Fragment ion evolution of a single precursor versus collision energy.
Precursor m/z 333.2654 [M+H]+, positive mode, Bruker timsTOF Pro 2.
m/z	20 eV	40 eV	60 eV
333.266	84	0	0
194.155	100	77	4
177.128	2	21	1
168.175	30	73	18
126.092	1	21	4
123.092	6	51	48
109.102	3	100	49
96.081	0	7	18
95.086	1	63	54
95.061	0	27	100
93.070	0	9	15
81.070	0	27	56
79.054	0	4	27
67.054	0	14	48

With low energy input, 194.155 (C12H20NO+) is the prominent product ion; with high energy input, 95.061 (C5H7N2+) is.
Fragments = 194.155 C12H20NO+, 177.128 C12H17O+, 168.175 C11H22N+, 126.092 C7H12NO+, 123.092 C7H11N2+, 109.102 C8H13+, 96.081 C6H10N+, 95.086 C7H11+
Formula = C19H32N4O
Smiles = C1CCCC2(C1)CCCN(C(=O)NC(C)Cc1cnn(C)c1)CC2
